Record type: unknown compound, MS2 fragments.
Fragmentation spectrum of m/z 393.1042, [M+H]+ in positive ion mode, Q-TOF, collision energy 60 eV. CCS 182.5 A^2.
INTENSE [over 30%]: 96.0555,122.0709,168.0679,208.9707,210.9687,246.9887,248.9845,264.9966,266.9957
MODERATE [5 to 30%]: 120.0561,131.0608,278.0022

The [M+H]+ assignment implies a neutral mass of 393.1042 - 1.0073 = 392.0969 Da.
The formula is C16H21BrN6O (+2.3 ppm, RDBE 9).
Explained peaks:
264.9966 C11H10BrN2O+, loss of C5H12N4
246.9887 C11H8BrN2+, loss of C5H14N4O
208.9707 C8H6BrN2+, loss of C8H16N4O
131.0608 C8H7N2+, loss of C8H15BrN4O
122.0709 C6H8N3+, loss of C10H14BrN3O
120.0561 C6H6N3+, loss of C10H16BrN3O
96.0555 C4H6N3+, loss of C12H16BrN3O
Portions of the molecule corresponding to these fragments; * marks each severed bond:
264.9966 *C(=O)c1ncc(Br)cc1N1CCCC(*)C1
122.0709 *C(*)c1nncn1C(C)C
120.0561 *C(*)c1nncn1C(C)C
Our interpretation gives 5-bromo-3-{3-[4-(propan-2-yl)-4H-1,2,4-triazol-3-yl]piperidin-1-yl}pyridine-2-carboxamide (C16H21BrN6O): CC(C)n1cnnc1C1CCCN(c2cc(Br)cnc2C(N)=O)C1
